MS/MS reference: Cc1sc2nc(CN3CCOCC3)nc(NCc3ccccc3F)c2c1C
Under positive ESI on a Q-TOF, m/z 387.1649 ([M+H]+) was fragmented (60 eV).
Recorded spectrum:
280.0908 100 C16H14N3S+
177.0487 81
124.0561 69 C7H7FN+
109.0451 35 C7H6F+
150.0377 30
279.0824 22
97.0454 11 C6H6F+
278.0752 10 C16H12N3S+
300.0963 8 C16H15FN3S+
282.0895 8
179.0459 6
100.0759 6 C5H10NO+
162.0245 5 C8H6N2S+
92.0498 4
265.0666 3
109.0108 3
264.0608 3
193.0670 3
147.0017 3
153.0486 2
Ion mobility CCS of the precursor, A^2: 193.3
